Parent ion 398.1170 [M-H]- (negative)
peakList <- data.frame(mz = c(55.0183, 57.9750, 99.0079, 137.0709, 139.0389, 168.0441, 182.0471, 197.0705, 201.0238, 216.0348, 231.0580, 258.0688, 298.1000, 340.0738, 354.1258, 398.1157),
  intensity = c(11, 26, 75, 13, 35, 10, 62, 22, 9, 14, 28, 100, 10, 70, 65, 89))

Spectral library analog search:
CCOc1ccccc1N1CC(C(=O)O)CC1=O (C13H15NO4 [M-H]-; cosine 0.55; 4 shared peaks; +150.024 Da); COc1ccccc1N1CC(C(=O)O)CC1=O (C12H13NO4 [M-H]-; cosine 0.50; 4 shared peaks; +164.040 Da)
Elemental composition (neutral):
C20H21N3O4S
Major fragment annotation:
354.1258 C19H20N3O2S-, 99.0079 C4H3O3-, 55.0183 C3H3O-
Output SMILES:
COc1ccc2[nH]c(C)c(-c3csc(NC(=O)C4CC(=O)OC4(C)C)n3)c2c1
MS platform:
Orbitrap ID-X
Which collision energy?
NCE 20/30/60 merged
